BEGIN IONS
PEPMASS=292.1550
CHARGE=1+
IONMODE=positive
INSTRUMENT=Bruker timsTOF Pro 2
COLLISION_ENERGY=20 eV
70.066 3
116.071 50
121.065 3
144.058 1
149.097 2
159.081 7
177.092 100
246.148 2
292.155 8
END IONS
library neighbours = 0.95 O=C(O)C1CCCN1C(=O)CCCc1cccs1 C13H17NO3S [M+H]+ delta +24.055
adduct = [M+H]+
candidate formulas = C9H21N7O2S (-0.1 ppm), C9H18F5N5 (-1.8 ppm), C16H21NO4 (+2.3 ppm), C14H23F2NOS (+3.0 ppm), C16H22ClN3 (-8.6 ppm); 17 CHNOPSFCl formulas within 10 ppm
formula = C16H21NO4
fragments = 177.092 C11H13O2+; 159.081 C11H11O+; 116.071 C5H10NO2+; 70.066 C4H8N+
smiles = COc1ccc(CCCC(=O)N2CCCC2C(=O)O)cc1
name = (2R)-1-[4-(4-methoxyphenyl)butanoyl]pyrrolidine-2-carboxylic acid
